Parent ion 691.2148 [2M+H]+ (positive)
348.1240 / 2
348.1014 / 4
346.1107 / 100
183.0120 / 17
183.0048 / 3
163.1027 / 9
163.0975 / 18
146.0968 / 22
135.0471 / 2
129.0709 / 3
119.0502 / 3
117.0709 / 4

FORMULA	C18H19NO4S
FRAGMENTS	346.1107 C18H20NO4S+, 183.0120 C8H7O3S+, 146.0968 C10H12N+
SMILES	O=S(=O)(c1ccc2c(c1)CCO2)N1CCOC(c2ccccc2)C1
INSTRUMENT	Bruker timsTOF Pro 2
COLLISION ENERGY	20/40/60 eV combined
